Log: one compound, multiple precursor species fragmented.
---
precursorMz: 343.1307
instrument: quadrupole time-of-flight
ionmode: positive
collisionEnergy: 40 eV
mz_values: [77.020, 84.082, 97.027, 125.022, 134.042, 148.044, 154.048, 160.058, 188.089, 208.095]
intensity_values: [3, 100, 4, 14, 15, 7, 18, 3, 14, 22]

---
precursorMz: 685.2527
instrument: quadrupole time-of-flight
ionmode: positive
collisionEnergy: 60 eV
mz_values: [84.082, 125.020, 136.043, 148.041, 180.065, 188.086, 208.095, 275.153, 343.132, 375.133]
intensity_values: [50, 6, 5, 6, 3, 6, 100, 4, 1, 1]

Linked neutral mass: 342.1234 from 343.1307 as [M+H]+; 342.1227 from 685.2527 as [2M+H]+
Question: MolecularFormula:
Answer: C13H21F3N2O3S
Question: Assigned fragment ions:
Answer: from the [M+H]+ precursor, 208.095 C9H13F3NO+; 154.048 C5H7F3NO+; 134.042 C5H6F2NO+; 125.022 C4H4F3O+; 84.082 C5H10N+
Question: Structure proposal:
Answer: O=C(CCC(F)(F)F)N1CCC(S(=O)(=O)N2CCCC2)CC1
